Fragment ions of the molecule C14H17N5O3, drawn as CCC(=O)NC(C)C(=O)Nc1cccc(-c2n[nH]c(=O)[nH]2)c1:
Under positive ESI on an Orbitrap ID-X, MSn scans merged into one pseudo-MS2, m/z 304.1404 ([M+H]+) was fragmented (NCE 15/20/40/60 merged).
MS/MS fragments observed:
peak	m/z	Rel. Int.	label
1	44.049	39	C2H6N+
2	57.033	5	C3H5O+
3	65.038	17
4	80.049	4	C5H6N+
5	92.049	16	C6H6N+
6	93.057	2	C6H7N+
7	100.076	18	C5H10NO+
8	107.060	5
9	110.060	3	C6H8NO+
10	118.052	13
11	119.060	15
12	128.071	30	C6H10NO2+
13	134.071	17	C7H8N3+
14	135.079	5
15	177.077	100	C8H9N4O+
16	248.114	6	C11H14N5O2+
